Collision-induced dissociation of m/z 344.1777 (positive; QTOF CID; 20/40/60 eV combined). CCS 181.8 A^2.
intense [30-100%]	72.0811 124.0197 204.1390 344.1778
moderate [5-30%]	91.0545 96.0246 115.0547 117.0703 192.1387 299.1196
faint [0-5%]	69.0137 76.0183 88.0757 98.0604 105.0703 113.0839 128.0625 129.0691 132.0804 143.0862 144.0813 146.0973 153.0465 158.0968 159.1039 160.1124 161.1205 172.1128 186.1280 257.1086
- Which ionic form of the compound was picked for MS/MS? [M+H]+
- Candidate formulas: C19H22FN3O2 (+2.4 ppm), C17H27FNO3P (-2.4 ppm), C9H23F2N9OS (-2.9 ppm), C13H24F3N3O4 (-4.3 ppm), C13H27ClFN3O4 (+8.8 ppm); 44 CHNOPSFCl formulas within 10 ppm
- Assigned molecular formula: C19H22FN3O2
- Peak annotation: 124.0197 C6H3FNO+; 117.0703 C9H9+; 96.0246 C5H3FN+; 91.0545 C7H7+; 72.0811 C4H10N+
- Connectivity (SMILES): C(C)N1CCOC(CNC(=O)c2ccncc2F)C1c1ccccc1
- Give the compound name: N-{[(2S,3S)-4-ethyl-3-phenylmorpholin-2-yl]methyl}-3-fluoropyridine-4-carboxamide
